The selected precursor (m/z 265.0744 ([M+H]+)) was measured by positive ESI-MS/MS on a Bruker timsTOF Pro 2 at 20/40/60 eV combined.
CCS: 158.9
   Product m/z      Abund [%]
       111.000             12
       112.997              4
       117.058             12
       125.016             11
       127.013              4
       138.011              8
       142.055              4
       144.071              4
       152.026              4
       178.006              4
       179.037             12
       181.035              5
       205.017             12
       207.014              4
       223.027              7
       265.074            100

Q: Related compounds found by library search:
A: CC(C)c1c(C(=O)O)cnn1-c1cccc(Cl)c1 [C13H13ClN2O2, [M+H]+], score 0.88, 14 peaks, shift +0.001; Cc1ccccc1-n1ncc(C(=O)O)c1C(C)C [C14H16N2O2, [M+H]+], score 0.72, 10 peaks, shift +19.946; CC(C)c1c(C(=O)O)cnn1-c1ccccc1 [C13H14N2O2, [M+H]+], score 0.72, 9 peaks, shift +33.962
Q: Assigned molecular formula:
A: C13H13ClN2O2
Q: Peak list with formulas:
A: 223.027 C10H8ClN2O2+, 205.017 C10H6ClN2O+, 179.037 C9H8ClN2+, 125.016 C7H6Cl+, 111.000 C6H4Cl+
Q: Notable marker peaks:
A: 125.016 = chlorobenzyl
Q: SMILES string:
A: CC(C)c1c(C(=O)O)cnn1-c1ccc(Cl)cc1
